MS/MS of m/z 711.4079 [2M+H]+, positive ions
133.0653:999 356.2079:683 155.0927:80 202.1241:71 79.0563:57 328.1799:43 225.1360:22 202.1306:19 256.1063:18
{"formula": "C19H25N5O2", "precursor_ion": "C38H51N10O4+", "fragments": "356.2079 C19H26N5O2+; 202.1241 C13H16NO+; 155.0927 C6H11N4O+; 133.0653 C9H9O+", "smiles": "CCc1ccccc1C(=O)N1CCC(N(C)Cc2cc(=O)[nH]c(N)n2)C1", "instrument": "Bruker timsTOF Pro 2", "collision_energy": "60 eV", "ccs": "257.4"}
